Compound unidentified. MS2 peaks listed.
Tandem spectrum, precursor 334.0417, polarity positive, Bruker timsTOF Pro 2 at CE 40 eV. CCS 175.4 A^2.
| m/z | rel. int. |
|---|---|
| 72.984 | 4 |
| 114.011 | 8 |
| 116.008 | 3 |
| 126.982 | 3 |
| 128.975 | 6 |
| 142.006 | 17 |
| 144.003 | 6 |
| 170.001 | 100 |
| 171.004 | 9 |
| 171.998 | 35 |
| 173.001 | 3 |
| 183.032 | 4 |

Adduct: [M+H]+
Fragments: 170.001 C7H5ClNO2+, 142.006 C6H5ClNO+, 114.011 C5H5ClN+
Formula: C15H12ClN3O2S
Smiles: COc1ncc(C(=O)N(C)c2nc3ccccc3s2)cc1Cl
